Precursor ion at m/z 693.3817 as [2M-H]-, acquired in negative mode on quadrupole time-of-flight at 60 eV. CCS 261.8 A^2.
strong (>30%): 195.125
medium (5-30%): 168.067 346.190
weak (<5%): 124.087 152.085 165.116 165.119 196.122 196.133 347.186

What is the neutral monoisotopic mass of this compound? 347.1957. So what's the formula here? C17H25N5O3. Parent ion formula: C34H49N10O6-. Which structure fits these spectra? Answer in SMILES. CCCc1n[nH]c(C2CN(C(=O)C3CC(=O)N(C4CC4)C3)CCO2)n1.
